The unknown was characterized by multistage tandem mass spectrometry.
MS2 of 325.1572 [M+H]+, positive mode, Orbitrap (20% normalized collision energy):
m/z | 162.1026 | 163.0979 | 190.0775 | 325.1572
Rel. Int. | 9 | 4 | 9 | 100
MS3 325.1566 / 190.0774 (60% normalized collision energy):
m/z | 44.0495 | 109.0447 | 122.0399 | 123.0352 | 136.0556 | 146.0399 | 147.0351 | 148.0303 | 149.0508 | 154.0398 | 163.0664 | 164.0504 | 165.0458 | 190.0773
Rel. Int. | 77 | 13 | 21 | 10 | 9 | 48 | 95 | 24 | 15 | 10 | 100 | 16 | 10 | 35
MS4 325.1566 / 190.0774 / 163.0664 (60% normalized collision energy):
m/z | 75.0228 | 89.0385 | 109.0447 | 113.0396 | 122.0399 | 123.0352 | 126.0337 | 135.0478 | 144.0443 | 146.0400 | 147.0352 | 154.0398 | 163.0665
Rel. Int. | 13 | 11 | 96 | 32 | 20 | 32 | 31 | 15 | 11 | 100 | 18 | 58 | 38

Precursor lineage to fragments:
C17H18FN6+, minus C7H9N3 gives C10H9FN3+, minus CHN gives C9H8FN2+
{"formula": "C17H17FN6", "smiles": "Cc1ccnc(N2CCN(c3ncnc4cc(F)ccc34)CC2)n1", "name": "7-fluoro-4-[4-(4-methylpyrimidin-2-yl)piperazin-1-yl]quinazoline"}
